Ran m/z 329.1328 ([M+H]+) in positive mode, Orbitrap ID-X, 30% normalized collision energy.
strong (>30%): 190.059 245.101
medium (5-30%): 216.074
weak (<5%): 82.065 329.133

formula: C13H15F3N6O
groups: tertiary amine; aniline nitrogen; piperazine; trifluoromethyl
smiles: Cc1nnc(CN2CCN(c3ccc(C(F)(F)F)nn3)CC2)o1
